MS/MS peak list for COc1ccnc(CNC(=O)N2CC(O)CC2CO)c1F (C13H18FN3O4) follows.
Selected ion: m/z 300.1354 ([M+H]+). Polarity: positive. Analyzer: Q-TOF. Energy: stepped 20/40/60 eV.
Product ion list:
78.034:4[C5H4N+] 82.066:2[C5H8N+] 83.030:3 100.076:4[C5H10NO+] 106.029:6 110.040:2[C6H5FN+] 118.087:56[C5H12NO2+] 140.051:84[C7H7FNO+] 157.077:3[C7H10FN2O+] 183.057:100[C8H8FN2O2+] 300.136:7[C13H19FN3O4+]
Collision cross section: 165.8
